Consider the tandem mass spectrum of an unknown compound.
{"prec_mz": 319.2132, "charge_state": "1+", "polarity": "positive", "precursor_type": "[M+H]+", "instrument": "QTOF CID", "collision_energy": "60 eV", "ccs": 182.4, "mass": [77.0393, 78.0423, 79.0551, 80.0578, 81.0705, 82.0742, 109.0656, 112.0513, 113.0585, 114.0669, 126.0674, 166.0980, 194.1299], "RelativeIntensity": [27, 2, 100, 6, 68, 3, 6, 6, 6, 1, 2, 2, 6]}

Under [M+H]+, neutral M equals 319.2132 - 1.0073 = 318.2059 Da.
10 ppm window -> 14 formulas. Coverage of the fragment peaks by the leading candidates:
C17H26N4O2 +1.1 ppm, 96%
C14H27FN4O3 -2.5 ppm, 95%
C10H23FN10O +5.9 ppm, 95%
C17H31FO2S +9.6 ppm, 95%
Fragment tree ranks C17H26N4O2 first (+1.1 ppm, RDBE 7).
How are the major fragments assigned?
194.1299 C10H16N3O+, loss of C7H11NO
112.0513 C4H6N3O+, loss of C13H21NO
109.0656 C7H9O+, loss of C10H18N4O
81.0705 C6H9+, loss of C11H18N4O2
79.0551 C6H7+, loss of C11H20N4O2
77.0393 C6H5+, loss of C11H22N4O2
Substructure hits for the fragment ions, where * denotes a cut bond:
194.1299 *C1CCCCC1Cc1n[nH]c(=O)n1C
112.0513 *Cc1n[nH]c(=O)n1C
109.0656 *C(=O)C(C)=C1CCC1
81.0705 *C(C)=C1CCC1
Formula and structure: C17H26N4O2; CC(C(=O)NC1CCCCC1Cc1n[nH]c(=O)n1C)=C1CCC1
